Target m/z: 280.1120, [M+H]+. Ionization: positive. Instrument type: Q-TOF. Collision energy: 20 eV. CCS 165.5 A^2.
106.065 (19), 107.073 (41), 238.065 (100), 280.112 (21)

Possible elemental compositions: C13H17N3O2S (+2.1 ppm), C8H12F3N7O (-2.9 ppm), C12H19ClFNO3 (+3.5 ppm), C12H22ClNO2S (-4.5 ppm); 23 CHNOPSFCl formulas within 10 ppm
Provide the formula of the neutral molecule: C13H17N3O2S
Which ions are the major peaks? 238.065 C10H12N3O2S+; 107.073 C7H9N+; 106.065 C7H8N+
Structure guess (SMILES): Cc1ccccc1NS(=O)(=O)c1cnn(C(C)C)c1
